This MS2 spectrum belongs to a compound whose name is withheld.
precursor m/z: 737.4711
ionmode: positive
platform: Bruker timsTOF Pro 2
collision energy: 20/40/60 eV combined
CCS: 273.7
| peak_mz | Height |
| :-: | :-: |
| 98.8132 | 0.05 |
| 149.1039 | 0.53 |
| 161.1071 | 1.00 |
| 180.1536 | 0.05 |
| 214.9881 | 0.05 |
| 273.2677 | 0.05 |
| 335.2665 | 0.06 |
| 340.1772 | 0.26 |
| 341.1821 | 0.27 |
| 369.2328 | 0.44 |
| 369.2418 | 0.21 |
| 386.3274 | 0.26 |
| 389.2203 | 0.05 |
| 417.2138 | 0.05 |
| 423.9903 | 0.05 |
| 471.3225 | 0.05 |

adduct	[2M+H]+
fragments	369.2418 C20H29N6O+, 161.1071 C10H13N2+
formula	C20H28N6O
rdbe	10
groups	lactam; secondary amine; pyridine; pyrrolidine; pyrazole
smiles	CN1C(=O)CC(CNCc2ccc(N3CCCC3)nc2)C1c1cnn(C)c1
